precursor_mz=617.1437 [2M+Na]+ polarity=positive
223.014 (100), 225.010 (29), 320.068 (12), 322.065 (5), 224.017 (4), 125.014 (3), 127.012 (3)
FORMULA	C14H16ClNO4
PRECURSOR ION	C28H32Cl2N2NaO8+
INSTRUMENT	Bruker timsTOF Pro 2
COLLISION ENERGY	60 eV
CCS	228.3
